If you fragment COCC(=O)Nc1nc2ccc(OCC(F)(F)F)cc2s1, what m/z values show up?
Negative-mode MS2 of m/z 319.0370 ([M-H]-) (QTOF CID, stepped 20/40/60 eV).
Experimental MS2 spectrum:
(319.0372 60) [C12H10F3N2O3S-]
(247.0161 3) [C9H6F3N2OS-]
(236.0262 100) [C10H8N2O3S-]
(221.0024 5) [C9H5N2O3S-]
(190.9923 88) [C8H3N2O2S-]
(162.9974 52) [C7H3N2OS-]
(135.9864 33)
(108.9756 3)
CCS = 169.8
